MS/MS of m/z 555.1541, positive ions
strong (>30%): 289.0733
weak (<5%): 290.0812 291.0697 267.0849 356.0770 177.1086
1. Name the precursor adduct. [2M+Na]+
2. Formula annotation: C11H14N4O2S
3. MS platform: Bruker timsTOF Pro 2
4. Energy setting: 20 eV
